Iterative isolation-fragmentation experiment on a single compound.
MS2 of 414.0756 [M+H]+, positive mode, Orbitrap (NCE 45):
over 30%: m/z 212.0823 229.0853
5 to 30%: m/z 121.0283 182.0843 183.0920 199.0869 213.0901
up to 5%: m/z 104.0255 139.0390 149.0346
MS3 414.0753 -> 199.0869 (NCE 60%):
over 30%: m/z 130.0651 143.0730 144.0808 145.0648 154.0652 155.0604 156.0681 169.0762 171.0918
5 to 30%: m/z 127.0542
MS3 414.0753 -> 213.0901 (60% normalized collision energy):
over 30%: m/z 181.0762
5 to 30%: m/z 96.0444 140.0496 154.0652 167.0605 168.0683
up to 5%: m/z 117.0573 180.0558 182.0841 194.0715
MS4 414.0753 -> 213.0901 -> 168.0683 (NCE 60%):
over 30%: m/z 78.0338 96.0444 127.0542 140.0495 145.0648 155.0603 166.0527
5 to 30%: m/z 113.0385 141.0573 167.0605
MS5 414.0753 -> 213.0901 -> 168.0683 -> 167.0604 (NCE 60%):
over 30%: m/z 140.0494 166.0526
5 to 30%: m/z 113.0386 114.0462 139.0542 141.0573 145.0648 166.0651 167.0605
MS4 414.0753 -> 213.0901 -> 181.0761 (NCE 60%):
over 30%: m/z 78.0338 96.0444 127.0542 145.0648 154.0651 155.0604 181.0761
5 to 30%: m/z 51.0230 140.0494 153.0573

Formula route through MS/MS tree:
C19H16N3O6S+ -(C7H5NO5S)-> C12H11N2O+
Determine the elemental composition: C19H15N3O6S
Name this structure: Alofanib
Structure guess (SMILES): Cc1cc([N+](=O)[O-])c(NS(=O)(=O)c2cccc(C(=O)O)c2)cc1-c1cccnc1
